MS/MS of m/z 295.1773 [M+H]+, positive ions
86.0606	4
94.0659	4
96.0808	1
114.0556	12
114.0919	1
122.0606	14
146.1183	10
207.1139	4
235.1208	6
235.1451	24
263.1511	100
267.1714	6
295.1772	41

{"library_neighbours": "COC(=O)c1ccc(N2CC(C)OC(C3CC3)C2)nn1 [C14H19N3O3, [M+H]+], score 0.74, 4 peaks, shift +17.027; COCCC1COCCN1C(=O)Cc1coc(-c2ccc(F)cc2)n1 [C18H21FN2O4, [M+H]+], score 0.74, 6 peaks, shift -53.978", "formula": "C14H22N4O3", "smiles": "COCCC1COCCN1C(=O)C1CCCc2[nH]nnc21", "instrument": "Bruker timsTOF Pro 2", "collision_energy": "20 eV", "ccs": "166.2"}
